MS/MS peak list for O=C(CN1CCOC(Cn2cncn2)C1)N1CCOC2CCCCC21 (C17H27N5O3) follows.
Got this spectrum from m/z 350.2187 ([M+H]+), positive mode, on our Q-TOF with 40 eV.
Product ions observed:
       m/z  INTENSITY
   84.0815       0.03
  108.0559       0.03
  112.0766       0.41
  126.0675       0.03
  138.0673       0.07
  181.1092       1.00
Ion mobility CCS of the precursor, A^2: 184.9
